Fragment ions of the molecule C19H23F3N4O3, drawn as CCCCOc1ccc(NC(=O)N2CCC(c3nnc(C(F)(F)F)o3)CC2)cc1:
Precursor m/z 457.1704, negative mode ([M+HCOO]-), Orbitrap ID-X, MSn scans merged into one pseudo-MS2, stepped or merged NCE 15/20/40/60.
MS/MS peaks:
41.9982	19	CNO-
44.9978	10
68.9955	25	CF3-
112.0013	9
134.0247	15	C7H4NO2-
193.0592	2	C7H8F3N2O-
220.0697	10
411.1645	100	C19H22F3N4O3-
